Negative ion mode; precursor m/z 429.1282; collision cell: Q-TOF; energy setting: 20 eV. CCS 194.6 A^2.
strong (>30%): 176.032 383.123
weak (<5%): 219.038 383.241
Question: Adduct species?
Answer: [M+HCOO]-
Question: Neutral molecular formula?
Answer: C18H19F3N2O4
Question: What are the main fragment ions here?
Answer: 383.123 C18H18F3N2O4-; 219.038 C8H6F3N2O2-; 176.032 C7H5F3NO-
Question: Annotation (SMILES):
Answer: COc1ccc(CCNC(=O)Nc2ccc(OC(F)(F)F)cc2)cc1OC
